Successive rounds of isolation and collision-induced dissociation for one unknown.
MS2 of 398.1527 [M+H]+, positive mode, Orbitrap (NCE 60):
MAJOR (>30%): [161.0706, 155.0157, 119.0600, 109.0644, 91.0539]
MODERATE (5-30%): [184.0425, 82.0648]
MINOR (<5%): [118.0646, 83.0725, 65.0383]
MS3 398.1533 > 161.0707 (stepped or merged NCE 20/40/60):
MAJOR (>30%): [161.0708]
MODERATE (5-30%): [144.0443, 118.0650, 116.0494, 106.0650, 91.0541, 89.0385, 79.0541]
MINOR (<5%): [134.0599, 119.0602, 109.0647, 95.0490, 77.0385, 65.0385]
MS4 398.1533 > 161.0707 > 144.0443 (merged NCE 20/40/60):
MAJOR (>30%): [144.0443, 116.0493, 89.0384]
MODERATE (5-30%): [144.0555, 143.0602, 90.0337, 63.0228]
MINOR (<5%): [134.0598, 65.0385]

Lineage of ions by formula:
C21H24N3O3S+ -(C12H15NO2S)-> C9H9N2O+ -(H3N)-> C9H6NO+
Proposed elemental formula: C21H23N3O3S
Annotation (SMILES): Cc1ccc(S(=O)(=O)N2CCC(n3cnc4ccc(C)cc4c3=O)CC2)cc1
Molecule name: 6-METHYL-3-[1-(4-METHYLBENZENESULFONYL)PIPERIDIN-4-YL]-3,4-DIHYDROQUINAZOLIN-4-ONE
